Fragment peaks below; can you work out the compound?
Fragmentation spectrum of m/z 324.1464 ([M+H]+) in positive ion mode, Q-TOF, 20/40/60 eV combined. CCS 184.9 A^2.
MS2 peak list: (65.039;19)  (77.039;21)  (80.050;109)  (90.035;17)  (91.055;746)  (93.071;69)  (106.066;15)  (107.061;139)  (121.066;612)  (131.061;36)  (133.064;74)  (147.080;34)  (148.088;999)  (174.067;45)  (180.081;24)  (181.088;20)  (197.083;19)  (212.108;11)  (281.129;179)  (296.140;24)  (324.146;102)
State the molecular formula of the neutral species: C17H17N5O2
Give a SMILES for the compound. COc1ccccc1CC(=O)Nc1cccc(-n2nnnc2C)c1
